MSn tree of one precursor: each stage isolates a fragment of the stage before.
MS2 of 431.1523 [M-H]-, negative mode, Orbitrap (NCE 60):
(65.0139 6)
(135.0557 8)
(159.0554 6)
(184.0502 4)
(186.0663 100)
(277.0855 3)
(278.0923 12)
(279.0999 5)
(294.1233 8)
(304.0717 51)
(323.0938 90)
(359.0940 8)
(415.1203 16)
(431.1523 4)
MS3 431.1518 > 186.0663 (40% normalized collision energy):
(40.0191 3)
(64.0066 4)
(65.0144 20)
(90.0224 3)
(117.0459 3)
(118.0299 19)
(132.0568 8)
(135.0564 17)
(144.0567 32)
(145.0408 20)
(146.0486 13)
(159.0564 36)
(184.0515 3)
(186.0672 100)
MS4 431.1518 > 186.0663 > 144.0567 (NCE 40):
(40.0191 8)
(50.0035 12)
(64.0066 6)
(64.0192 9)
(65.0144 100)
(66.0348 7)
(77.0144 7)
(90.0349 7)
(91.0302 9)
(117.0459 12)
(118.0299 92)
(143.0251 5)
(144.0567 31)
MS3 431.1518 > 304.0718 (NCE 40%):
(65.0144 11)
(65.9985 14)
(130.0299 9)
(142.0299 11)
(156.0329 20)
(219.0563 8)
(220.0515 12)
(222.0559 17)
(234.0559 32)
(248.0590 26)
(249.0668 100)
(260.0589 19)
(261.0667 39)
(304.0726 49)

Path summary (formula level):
C24H20FN4O3- -(C14H12FNO2)-> C10H8N3O- -(C2H2O)-> C8H6N3-
C24H20FN4O3- -(C7H10FN)-> C17H10N3O3-
{"formula": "C24H21FN4O3", "smiles": "COc1ccc(C2C3=C(CCCC3=O)Nc3c(C(=O)Nc4ccc(F)cc4)cnn32)cc1", "name": "N-(4-FLUOROPHENYL)-9-(4-METHOXYPHENYL)-8-OXO-4H,5H,6H,7H,8H,9H-PYRAZOLO[3,2-B]QUINAZOLINE-3-CARBOXAMIDE"}
